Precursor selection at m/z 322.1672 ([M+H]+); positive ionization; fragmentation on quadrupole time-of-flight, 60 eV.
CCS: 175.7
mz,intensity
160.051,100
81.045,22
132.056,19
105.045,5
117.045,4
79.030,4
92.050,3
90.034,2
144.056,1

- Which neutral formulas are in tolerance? C18H19N5O (+3.0 ppm), C14H27NO5S (-3.3 ppm), C13H25FN3O3P (-5.7 ppm), C15H25F2NO2S (+7.8 ppm), C16H29Cl2NO (-8.4 ppm); 25 CHNOPSFCl formulas within 10 ppm
- What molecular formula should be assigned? C18H19N5O
- To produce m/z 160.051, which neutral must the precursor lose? C10H14N2
- RDB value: 12
- Which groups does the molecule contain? amide, benzene ring, imidazole, pyrimidine
- 2D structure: O=C(Nc1nc2ccccc2n1C1CCCCC1)c1ccncn1
